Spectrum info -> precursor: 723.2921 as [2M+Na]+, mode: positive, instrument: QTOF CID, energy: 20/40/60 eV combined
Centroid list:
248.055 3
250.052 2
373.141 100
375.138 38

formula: C17H23ClN4O2
name: 4-(4-chloropyridine-2-carbonyl)-N-cyclohexylpiperazine-1-carboxamide
smiles: Clc1ccnc(C(=O)N2CCN(C(=O)NC3CCCCC3)CC2)c1
